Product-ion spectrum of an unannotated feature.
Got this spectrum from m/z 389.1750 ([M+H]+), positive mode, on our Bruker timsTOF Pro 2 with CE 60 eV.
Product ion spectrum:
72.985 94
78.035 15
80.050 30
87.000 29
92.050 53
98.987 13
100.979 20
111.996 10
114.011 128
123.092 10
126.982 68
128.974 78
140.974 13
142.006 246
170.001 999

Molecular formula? C20H25ClN4O2. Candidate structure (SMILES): COc1ncc(C(=O)N2CCCC(N(C)Cc3ccccn3)CC2)cc1Cl. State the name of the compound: 1-(5-chloro-6-methoxypyridine-3-carbonyl)-N-methyl-N-[(pyridin-2-yl)methyl]azepan-4-amine.
